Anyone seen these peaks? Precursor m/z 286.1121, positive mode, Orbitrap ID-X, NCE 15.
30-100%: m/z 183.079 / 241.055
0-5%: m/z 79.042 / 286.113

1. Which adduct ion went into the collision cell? [M+H]+
2. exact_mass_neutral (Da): 285.1048
3. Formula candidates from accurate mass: C14H15N5S (0.0 ppm), C11H13F2N5O2 (+3.8 ppm), C11H16FN5OS (-4.0 ppm); 14 CHNOPSFCl formulas within 5 ppm
4. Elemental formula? C14H15N5S
5. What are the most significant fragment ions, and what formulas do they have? 241.055 C12H9N4S+; 183.079 C11H9N3+
6. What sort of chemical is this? Organoheterocyclic compounds > Pyridines and derivatives
7. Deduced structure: C(=NNC(=S)N(C)C)(c1ccccn1)c1ccccn1
8. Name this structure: Dp44mT
